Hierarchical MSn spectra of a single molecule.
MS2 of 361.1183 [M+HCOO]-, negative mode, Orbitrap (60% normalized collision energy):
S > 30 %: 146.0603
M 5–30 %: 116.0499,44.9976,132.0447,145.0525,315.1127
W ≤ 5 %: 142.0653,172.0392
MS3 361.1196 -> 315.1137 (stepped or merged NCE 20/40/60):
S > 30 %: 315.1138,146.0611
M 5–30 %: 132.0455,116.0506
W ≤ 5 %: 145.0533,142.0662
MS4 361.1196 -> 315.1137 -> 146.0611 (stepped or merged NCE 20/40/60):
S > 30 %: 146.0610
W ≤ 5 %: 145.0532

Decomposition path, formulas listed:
C21H17N2O4- -(CH2O2)-> C20H15N2O2- -(C11H7NO)-> C9H8NO-
Question: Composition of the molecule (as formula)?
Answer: C20H16N2O2
Question: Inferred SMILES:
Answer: Cc1ccc2onc(CC(=O)Nc3ccc4ccccc4c3)c2c1
